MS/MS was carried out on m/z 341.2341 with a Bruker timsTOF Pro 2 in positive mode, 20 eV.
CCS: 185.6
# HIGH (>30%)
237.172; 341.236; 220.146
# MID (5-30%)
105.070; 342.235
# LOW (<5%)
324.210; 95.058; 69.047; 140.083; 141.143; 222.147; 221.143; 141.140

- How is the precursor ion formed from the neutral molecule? [M+H]+
- Determine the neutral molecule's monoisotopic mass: 340.2263
- What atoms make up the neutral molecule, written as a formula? C20H28N4O
- How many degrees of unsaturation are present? 9
- Propose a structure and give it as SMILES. CC(NC1(CNC(=O)C(C)n2ccnc2)CCCC1)c1ccccc1
